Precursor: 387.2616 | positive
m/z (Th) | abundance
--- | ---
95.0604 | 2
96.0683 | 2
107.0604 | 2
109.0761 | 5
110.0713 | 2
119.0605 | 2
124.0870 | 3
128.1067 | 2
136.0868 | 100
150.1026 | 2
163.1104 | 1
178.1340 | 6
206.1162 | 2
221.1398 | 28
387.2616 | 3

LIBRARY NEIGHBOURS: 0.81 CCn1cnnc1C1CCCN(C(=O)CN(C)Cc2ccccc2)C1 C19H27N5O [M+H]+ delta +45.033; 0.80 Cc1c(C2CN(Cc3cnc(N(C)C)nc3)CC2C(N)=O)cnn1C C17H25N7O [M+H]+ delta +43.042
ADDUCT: [M+H]+
CANDIDATE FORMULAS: C19H30N8O (+0.2 ppm), C11H34N10O3S (+1.9 ppm), C23H37ClF2 (-2.2 ppm), C24H32F2N2 (+2.5 ppm); 15 CHNOPSFCl formulas within 5 ppm
FORMULA: C19H30N8O
FRAGMENTS: 221.1398 C11H17N4O+, 178.1340 C10H16N3+, 136.0868 C7H10N3+, 109.0761 C6H9N2+
SMILES: Cc1cc(N2CCCC(NC(=O)N(C)Cc3cnc(N(C)C)nc3)C2)n(C)n1
INSTRUMENT: Orbitrap ID-X
COLLISION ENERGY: stepped or merged NCE 20/30/60
